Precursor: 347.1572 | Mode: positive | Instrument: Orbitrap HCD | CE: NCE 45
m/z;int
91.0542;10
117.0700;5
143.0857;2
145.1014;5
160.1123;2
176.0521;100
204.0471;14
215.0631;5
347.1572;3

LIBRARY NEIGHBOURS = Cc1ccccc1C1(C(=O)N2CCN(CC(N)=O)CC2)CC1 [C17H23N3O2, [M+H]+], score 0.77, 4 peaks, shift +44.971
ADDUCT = [M+H]+
FORMULA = C19H20F2N2O2
DIAGNOSTIC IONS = 91.0542 = benzyl/tropylium
SMILES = O=C(c1cc(OCC(F)F)ccn1)N1CCC(Cc2ccccc2)C1
